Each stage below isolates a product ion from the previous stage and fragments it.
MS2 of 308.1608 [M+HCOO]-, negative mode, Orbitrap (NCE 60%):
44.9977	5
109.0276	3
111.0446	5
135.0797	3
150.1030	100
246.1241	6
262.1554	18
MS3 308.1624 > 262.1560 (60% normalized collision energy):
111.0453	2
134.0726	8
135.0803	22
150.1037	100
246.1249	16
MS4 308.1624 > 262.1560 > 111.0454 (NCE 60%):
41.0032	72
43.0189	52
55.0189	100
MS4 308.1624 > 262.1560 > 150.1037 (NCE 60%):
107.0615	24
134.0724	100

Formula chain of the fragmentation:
C15H22N3O4- -(CH2O2)-> C14H20N3O2- -(C8H13N3)-> C6H7O2-
C15H22N3O4- -(CH2O2)-> C14H20N3O2- -(C6H8O2)-> C8H12N3-
Which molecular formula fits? C14H21N3O2. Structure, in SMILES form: CC(C)(C)c1ncc(NC(=O)C2CCOCC2)cn1.
